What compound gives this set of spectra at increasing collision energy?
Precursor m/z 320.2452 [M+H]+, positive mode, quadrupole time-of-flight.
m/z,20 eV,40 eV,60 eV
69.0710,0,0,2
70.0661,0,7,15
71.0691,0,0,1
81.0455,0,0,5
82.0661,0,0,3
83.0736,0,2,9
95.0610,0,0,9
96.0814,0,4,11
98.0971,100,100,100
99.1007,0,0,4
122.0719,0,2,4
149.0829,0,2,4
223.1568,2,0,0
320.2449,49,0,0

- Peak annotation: 98.0971 C6H12N+; 96.0814 C6H10N+; 70.0661 C4H8N+
- Molecular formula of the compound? C17H29N5O
- Report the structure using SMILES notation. CNc1nc(C)cc(C(=O)N(CC(C)C)C2CCN(C)CC2)n1
- Name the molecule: 6-methyl-2-(methylamino)-N-(1-methylpiperidin-4-yl)-N-(2-methylpropyl)pyrimidine-4-carboxamide
